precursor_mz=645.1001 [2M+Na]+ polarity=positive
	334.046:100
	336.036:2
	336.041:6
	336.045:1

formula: C13H14FN3OS2
precursor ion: C26H28F2N6NaO2S4+
instrument: Bruker timsTOF Pro 2
collision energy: 20 eV
ccs: 237.0
